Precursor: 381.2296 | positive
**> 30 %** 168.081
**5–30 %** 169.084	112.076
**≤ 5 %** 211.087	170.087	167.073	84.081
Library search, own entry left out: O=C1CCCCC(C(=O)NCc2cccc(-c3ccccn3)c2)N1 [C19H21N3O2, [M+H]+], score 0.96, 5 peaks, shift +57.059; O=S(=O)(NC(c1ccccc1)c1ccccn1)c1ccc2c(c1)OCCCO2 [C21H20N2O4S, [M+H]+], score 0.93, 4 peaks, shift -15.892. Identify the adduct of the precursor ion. [M+H]+. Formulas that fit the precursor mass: C22H28N4O2 (+2.9 ppm), C16H30F2N4O4 (-3.1 ppm), C17H29ClN8 (+5.1 ppm), C20H27F3N4 (+9.3 ppm); 43 CHNOPSFCl formulas within 10 ppm. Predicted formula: C22H28N4O2. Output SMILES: CC(C)NC(=O)N1CCC(C(=O)NC(c2ccccc2)c2ccccn2)CC1. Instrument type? Bruker timsTOF Pro 2. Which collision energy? 40 eV. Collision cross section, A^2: 191.4.
